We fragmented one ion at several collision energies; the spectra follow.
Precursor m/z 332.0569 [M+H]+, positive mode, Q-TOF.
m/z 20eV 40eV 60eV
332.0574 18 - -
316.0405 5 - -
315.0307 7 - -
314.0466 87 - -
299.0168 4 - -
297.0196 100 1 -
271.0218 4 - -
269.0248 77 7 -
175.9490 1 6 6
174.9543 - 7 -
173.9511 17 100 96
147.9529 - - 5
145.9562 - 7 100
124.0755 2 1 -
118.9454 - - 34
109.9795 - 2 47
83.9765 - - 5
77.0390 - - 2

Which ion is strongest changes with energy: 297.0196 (C13H11Cl2N2O2+) at the low end, 145.9562 (C5H2Cl2N+) at the high end.
fragments: 314.0466 C13H14Cl2N3O2+, 297.0196 C13H11Cl2N2O2+, 269.0248 C12H11Cl2N2O+, 173.9511 C6H2Cl2NO+, 145.9562 C5H2Cl2N+, 109.9795 C5HClN+
formula: C13H15Cl2N3O3
smiles: NC(=O)CC1(O)CCCN(C(=O)c2c(Cl)cncc2Cl)C1
